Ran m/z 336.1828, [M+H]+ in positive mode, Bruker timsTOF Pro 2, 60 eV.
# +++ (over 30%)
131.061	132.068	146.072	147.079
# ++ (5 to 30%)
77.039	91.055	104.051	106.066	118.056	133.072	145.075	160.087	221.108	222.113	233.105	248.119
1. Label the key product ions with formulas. 106.066 C7H8N+, 104.051 C7H6N+, 91.055 C7H7+, 77.039 C6H5+
2. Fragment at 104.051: C7H6N+
3. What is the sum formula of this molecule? C19H21N5O
4. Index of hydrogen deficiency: 12
5. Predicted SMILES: Cc1ccc(-n2nnnc2N2CCCOC(c3ccccc3)C2)cc1
